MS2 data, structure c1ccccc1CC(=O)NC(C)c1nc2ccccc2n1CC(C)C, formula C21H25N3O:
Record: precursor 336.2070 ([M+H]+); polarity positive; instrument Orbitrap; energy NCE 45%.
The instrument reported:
# mz;Relative (%);assignment
240.150;3;C15H18N3+
201.139;100;C13H17N2+
175.123;4;C11H15N2+
159.091;6;C10H11N2+
146.096;6;C10H12N+
145.076;58;C9H9N2+
91.054;5;C7H7+
57.070;3;C4H9+
